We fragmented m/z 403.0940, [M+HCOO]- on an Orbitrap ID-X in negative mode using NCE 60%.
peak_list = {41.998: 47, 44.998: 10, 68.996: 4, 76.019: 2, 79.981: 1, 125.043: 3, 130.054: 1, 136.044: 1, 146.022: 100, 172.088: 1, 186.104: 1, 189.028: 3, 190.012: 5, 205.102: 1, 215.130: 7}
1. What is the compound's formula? C16H17F3N2O2S
2. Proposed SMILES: C(CCO)(CCNC(=O)c1ccc(C(F)(F)F)nc1)c1cccs1
